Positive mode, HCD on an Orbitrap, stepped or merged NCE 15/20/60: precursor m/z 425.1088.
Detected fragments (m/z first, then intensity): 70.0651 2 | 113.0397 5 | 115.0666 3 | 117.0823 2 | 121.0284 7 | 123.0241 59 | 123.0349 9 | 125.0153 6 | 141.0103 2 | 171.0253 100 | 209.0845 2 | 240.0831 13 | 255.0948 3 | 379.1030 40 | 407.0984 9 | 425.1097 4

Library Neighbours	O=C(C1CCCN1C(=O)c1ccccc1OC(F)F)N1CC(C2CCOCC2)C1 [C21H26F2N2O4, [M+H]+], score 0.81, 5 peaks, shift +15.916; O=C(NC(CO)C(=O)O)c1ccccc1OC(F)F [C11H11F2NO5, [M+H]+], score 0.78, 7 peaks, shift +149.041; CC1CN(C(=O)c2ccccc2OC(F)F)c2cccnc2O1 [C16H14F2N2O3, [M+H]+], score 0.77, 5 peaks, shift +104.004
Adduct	[M+H]+
Formula	C20H19ClF2N2O4
Smiles	O=C(c1ccccc1OC(F)F)N1CCN(C(=O)C(O)c2ccccc2Cl)CC1
